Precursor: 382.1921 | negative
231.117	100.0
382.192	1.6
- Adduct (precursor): [M-H]-
- MONOISOTOPIC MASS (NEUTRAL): 383.1991
- Which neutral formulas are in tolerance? C17H29N5O3S (+0.7 ppm), C16H34ClN3O3S (-4.1 ppm), C19H30ClN3O3 (+4.7 ppm), C17H32ClF2N3S (+5.3 ppm), C14H33N5O3S2 (-8.1 ppm); 55 CHNOPSFCl formulas within 10 ppm
- Formula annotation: C17H29N5O3S
- Molecular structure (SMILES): N(C(=O)N1CCCC(S(=O)(=O)NC2CCCC2)C1)c1cnn(CCC)c1
- Which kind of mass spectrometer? Bruker timsTOF Pro 2
- CE: 20 eV
- Collision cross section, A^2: 193.2
